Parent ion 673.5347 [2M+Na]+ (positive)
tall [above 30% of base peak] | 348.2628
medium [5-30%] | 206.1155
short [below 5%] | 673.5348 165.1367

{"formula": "C18H35N3O2", "precursor_ion": "C36H70N6NaO4+", "fragments": "348.2628 C18H35N3NaO2+; 206.1155 C10H17NNaO2+; 165.1367 C8H18N2Na+", "smiles": "CC1CCCCC1OCCNC(=O)N(C)CC1CCN(C)CC1", "instrument": "Bruker timsTOF Pro 2", "collision_energy": "20/40/60 eV combined", "ccs": "258.0"}
